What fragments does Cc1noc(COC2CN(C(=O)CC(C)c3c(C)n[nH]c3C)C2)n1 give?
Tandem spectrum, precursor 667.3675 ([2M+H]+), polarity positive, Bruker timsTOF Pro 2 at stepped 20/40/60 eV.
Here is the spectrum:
{"MZ": [123.092, 165.103, 212.105, 334.188], "ab": [31, 8, 4, 100], "label": ["C7H11N2+", "C9H13N2O+", "", "C16H24N5O3+"]}
CCS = 241.7
